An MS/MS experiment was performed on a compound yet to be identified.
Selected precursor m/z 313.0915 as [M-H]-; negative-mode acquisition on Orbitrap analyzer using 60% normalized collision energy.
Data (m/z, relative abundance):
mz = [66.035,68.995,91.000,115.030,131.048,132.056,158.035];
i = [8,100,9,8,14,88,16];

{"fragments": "158.035 C8H4N3O-; 132.056 C7H6N3-; 131.048 C7H5N3-; 91.000 C3HF2O-; 68.995 CF3-", "formula": "C13H13F3N4O2", "rdbe": "8", "groups": "amide, pyridine, morpholine, pyrazole, trifluoromethyl", "smiles": "Nc1ccn2ncc(C(=O)N3CCOC(C(F)(F)F)C3)c2c1"}
